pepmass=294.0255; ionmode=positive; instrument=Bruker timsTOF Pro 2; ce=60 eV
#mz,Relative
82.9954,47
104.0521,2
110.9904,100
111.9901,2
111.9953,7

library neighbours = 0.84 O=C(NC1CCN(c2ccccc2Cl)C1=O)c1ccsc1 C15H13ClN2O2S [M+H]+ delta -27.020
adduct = [M+H]+
formula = C13H11NO3S2
precursor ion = C13H12NO3S2+
fragments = 110.9904 C5H3OS+; 82.9954 C4H3S+
smiles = O=C(Nc1sc2c(c1C(=O)O)CCC2)c1ccsc1
